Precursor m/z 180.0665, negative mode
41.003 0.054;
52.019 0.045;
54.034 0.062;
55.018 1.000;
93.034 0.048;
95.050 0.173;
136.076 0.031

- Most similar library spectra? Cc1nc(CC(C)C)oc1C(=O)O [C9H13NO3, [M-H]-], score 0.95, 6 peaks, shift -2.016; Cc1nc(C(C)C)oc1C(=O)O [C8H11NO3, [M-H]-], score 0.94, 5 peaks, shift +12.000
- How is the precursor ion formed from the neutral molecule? [M-H]-
- MolecularFormula: C9H11NO3
- Peak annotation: 93.034 C6H5O-; 54.034 C3H4N-; 52.019 C3H2N-
- Compound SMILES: Cc1nc(CC2CC2)oc1C(=O)O
- Instrument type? Orbitrap ID-X
- Which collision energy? NCE 60%
